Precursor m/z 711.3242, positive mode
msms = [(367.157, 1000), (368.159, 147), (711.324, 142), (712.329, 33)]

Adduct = [2M+Na]+
Neutral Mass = 344.1671
Formula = C18H24N4OS
Fragments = 367.157 C18H24N4NaOS+
Instrument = Bruker timsTOF Pro 2
Collision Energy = 20 eV
Ccs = 267.5
